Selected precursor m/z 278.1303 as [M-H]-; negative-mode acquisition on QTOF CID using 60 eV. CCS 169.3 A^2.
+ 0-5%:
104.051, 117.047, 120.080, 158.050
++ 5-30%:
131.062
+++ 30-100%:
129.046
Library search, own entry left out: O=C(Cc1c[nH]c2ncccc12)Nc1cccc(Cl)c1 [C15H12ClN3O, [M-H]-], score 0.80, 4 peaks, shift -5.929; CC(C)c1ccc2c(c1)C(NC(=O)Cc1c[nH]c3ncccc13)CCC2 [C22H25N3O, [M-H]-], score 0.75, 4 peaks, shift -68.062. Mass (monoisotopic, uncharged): 279.1372. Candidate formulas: C17H17N3O (+1.5 ppm), C9H21N5O3S (+3.8 ppm), C16H22ClNO (-5.1 ppm), C11H19F2N3O3 (-6.7 ppm), C13H23ClFNO2 (-9.2 ppm); 16 CHNOPSFCl formulas within 10 ppm. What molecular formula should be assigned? C17H17N3O. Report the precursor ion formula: C17H16N3O-. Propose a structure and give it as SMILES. c1[nH]c2ncccc2c1CC(=O)Nc1cc(C)ccc1C.
